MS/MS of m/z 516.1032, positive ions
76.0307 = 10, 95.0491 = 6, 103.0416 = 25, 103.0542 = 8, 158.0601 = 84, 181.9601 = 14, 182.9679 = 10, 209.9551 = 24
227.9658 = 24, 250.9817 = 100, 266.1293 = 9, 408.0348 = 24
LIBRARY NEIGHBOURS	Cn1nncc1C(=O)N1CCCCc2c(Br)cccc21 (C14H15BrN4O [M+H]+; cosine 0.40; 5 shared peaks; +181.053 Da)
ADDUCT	[M+H]+
FORMULA	C26H22BrN5O2
FRAGMENTS	408.0348 C20H15BrN3O2+, 266.1293 C16H16N3O+, 250.9817 C10H8BrN2O+, 158.0601 C10H8NO+, 103.0416 C7H5N+, 76.0307 C6H4+
SMILES	C#CCN(Cc1cc2c(=O)nc(C)[nH]c2cc1Br)c1ccc(C(=O)NCc2cccnc2)cc1
INSTRUMENT	Orbitrap ID-X, MSn scans merged into one pseudo-MS2
COLLISION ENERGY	stepped or merged NCE 20/30/40/60
